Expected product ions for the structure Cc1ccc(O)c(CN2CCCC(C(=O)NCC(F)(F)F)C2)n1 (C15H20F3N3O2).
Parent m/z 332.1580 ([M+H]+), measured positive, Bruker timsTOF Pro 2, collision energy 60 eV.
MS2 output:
strong (>30%): 94.0657 [C6H8N+] 122.0606 [C7H8NO+]
medium (5-30%): 84.0813 [C5H10N+] 93.0578 [C6H7N+] 106.0103 [C3H2F2NO+] 126.0164 [C3H3F3NO+] 180.0636 [C7H9F3NO+] 182.0796 [C7H11F3NO+]
